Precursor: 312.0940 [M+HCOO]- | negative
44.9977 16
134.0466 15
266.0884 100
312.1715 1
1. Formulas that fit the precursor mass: C9H17NO8 (+1.4 ppm), C8H15F2N5OS (-2.8 ppm), C10H16ClF2N3O (+3.0 ppm), C10H13N5O4 (-3.6 ppm); 9 CHNOPSFCl formulas within 5 ppm
2. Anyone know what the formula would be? C10H13N5O4
3. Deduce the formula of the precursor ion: C11H14N5O6-
4. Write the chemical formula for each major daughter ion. 266.0884 C10H12N5O4-; 134.0466 C5H4N5-
5. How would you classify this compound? Purine nucleosides
6. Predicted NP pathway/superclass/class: Carbohydrates / Nucleosides
7. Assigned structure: C1(n2cnc3c(N)ncnc32)OC(CO)C(O)C1O
8. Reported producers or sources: Crocus sativus, Ophiocordyceps sinensis, Panax ginseng and 57 more
9. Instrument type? Orbitrap ID-X
10. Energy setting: NCE 15
